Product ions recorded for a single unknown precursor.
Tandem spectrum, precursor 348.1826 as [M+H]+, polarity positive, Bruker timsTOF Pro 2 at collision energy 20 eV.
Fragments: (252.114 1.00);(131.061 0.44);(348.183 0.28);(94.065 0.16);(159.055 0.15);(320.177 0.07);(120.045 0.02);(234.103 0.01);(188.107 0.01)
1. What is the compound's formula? C20H21N5O
2. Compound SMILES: O=C(Cc1ccc(-n2cnnn2)cc1)N(c1ccccc1)C1CCCC1
